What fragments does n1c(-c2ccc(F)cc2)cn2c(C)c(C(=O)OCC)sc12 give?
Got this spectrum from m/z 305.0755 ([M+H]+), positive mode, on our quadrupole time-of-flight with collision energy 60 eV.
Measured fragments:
- over 30%: 101.039 109.045 [C7H6F+] 121.045 134.040 135.048 161.051 166.012 187.067 194.031 205.034 233.055 [C12H10FN2S+]
- 5 to 30%: 122.043 139.001 160.045 162.063 191.020 193.023 206.043
